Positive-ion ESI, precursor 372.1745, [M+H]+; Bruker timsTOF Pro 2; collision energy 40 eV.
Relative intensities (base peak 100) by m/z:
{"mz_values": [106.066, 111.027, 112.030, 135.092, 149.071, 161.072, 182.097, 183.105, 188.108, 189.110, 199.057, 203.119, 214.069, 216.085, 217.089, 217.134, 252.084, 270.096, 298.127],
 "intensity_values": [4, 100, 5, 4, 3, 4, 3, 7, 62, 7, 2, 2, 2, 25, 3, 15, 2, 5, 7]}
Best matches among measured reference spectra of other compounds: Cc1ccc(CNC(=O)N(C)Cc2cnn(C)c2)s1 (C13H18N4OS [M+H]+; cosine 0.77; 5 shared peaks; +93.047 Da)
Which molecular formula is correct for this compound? C20H25N3O2S
Structure, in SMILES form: Cc1ccsc1CN(C)C(=O)NCc1cccc(NC(=O)C2CCC2)c1
